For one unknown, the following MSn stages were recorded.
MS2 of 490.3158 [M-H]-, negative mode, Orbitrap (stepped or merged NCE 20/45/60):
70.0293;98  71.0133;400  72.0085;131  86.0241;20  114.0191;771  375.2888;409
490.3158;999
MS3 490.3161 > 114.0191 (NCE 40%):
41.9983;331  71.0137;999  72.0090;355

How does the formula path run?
C28H44NO6- -(C24H40O3)-> C4H4NO3-
- Which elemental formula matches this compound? C28H45NO6
- Compound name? alpha-2,3-sialyltransferase-IN-1
- Best-matching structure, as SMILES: C(=O)(OC1CCC2(C)C(CCC3C2CCC2(C)C(C(C)CCC(=O)O)CCC32)C1)C(N)CC(=O)O
